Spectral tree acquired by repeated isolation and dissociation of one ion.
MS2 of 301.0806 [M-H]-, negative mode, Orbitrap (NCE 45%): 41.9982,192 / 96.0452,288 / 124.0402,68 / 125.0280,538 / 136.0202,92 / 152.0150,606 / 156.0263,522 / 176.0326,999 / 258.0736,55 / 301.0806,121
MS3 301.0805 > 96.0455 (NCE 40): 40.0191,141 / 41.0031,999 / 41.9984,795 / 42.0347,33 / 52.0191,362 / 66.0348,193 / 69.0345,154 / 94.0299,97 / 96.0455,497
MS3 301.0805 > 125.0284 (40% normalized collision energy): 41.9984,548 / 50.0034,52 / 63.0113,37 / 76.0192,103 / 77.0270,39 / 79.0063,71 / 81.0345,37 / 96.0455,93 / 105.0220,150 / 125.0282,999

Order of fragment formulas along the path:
C13H12F3N2O3- -(C8H6F3NO2)-> C5H6NO-
C13H12F3N2O3- -(C7H8F2NO2)-> C6H4FNO-
{"formula": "C13H13F3N2O3", "smiles": "c1(NC(=O)C2CCCC(=O)N2)ccc(OC(F)F)c(F)c1"}
